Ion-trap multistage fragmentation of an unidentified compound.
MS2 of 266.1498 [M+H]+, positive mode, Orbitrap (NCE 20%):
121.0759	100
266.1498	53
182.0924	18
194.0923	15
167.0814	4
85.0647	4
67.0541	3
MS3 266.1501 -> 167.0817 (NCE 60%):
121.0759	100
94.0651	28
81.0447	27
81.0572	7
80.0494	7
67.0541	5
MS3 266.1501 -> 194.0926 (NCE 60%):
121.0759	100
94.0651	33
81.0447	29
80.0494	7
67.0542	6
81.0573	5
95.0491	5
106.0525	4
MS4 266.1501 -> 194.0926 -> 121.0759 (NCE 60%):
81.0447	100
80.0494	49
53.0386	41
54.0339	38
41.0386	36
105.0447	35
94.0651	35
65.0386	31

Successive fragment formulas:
C13H20N3O3+ -(C4H8O)-> C9H12N3O2+ -(C2H3NO2)-> C7H9N2+
Best-fit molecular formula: C13H19N3O3
Predicted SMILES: O=C(NOC1CCOCC1)C1CCCc2ccnn21
